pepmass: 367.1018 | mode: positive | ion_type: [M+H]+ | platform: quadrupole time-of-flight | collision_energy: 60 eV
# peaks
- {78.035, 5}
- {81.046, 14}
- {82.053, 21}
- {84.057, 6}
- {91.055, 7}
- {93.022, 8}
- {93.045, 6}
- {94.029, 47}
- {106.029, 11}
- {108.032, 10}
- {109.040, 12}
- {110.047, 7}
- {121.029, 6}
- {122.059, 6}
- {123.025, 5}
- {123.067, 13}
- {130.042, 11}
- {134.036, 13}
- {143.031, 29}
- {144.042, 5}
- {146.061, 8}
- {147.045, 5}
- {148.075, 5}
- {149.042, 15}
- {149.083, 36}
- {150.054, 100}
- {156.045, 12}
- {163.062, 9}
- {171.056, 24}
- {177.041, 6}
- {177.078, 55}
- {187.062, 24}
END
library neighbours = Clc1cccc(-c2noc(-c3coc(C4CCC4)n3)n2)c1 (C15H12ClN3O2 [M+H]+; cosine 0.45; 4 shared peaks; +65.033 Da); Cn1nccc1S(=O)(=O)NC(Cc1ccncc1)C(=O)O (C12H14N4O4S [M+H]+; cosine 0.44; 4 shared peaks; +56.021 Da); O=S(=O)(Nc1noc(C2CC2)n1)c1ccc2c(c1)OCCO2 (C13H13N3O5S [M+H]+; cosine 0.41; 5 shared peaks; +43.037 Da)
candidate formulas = C15H20F2O6S (-0.9 ppm), C16H13F3N4O3 (+1.5 ppm), C14H13ClF2N8 (+7.0 ppm), C11H20Cl2N8S (+10.0 ppm); 140 CHNOPSFCl formulas within 10 ppm
formula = C16H13F3N4O3
smiles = C(C)(Oc1ccccc1C(F)(F)F)C(=O)Nc1nnc(-c2ccoc2)[nH]1
